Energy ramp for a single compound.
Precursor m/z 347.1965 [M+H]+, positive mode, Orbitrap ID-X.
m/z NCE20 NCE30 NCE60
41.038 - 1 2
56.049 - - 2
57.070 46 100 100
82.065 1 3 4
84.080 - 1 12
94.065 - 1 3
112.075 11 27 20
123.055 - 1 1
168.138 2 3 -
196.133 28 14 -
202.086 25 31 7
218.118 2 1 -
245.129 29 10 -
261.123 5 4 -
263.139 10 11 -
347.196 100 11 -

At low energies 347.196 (C19H27N2O4+) dominates the spectrum; 57.070 (C4H9+) does so at high energies.
- Give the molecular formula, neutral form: C19H26N2O4
- SMILES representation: c1(NC(=O)C2CCN(C(=O)C(C)(C)C)CC2)ccc2c(c1)OCCO2
